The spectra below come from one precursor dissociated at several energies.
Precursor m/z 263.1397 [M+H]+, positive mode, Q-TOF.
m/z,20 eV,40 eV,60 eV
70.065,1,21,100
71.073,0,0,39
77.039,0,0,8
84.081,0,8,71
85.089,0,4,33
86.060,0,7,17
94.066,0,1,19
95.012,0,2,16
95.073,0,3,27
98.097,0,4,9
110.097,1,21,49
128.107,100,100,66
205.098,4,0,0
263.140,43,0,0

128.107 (C7H14NO+) dominates at low energy and 70.065 (C4H8N+) at high energy.
Question: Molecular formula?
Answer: C14H18N2O3
Question: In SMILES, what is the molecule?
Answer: CC1CN(Cc2cc(-c3ccco3)on2)CC(C)O1
